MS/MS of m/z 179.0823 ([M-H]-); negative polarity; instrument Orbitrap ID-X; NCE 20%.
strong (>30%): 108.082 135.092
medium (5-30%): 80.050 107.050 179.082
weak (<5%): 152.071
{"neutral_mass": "180.0899", "formula": "C9H12N2O2", "precursor_ion": "C9H11N2O2-", "smiles": "Cn1ncc(C2CCC2)c1C(=O)O", "name": "4-cyclobutyl-1-methyl-1H-pyrazole-5-carboxylic acid"}
